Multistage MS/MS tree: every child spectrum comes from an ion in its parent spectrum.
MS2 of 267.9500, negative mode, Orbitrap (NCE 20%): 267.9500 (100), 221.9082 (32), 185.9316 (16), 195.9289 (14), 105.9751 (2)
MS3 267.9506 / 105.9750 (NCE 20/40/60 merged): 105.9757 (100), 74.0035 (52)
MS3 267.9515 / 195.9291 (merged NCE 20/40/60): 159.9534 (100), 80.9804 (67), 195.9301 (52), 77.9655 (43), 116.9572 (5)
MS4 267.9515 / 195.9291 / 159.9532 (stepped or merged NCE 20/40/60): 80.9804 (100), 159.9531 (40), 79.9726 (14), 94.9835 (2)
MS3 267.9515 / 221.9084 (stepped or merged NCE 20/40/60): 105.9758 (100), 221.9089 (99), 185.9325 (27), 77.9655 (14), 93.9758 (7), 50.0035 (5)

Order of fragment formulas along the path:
C7H7ClNO4S2-, minus C3H4O2 gives C4H3ClNO2S2-, minus ClH gives C4H2NO2S2-
C7H7ClNO4S2-, minus C2H6O gives C5HClNO3S2-
1. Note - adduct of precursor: [M-H]-
2. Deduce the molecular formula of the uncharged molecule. C7H8ClNO4S2
3. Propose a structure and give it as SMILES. CCOC(=O)NS(=O)(=O)c1ccc(Cl)s1
